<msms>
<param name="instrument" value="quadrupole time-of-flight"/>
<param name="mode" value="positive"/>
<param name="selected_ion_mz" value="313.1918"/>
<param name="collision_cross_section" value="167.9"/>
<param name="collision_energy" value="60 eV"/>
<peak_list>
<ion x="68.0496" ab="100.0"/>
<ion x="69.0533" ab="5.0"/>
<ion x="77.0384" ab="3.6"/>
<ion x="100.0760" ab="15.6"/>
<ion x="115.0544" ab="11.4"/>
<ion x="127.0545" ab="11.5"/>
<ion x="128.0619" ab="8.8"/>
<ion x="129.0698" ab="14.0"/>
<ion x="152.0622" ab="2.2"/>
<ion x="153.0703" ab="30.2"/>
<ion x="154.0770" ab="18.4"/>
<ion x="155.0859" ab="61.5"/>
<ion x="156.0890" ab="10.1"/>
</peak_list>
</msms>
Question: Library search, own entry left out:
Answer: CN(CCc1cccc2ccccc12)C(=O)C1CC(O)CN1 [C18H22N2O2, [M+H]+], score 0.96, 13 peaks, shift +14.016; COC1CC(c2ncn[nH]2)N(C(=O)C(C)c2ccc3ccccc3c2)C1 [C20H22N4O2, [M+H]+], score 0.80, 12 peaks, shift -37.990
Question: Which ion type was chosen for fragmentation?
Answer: [M+H]+
Question: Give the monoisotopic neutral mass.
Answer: 312.1838
Question: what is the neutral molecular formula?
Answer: C19H24N2O2
Question: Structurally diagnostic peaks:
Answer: 77.0384 = phenyl
Question: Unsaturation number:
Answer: 9
Question: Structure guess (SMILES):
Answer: COC1CNC(C(=O)N(C)CCc2cccc3ccccc23)C1
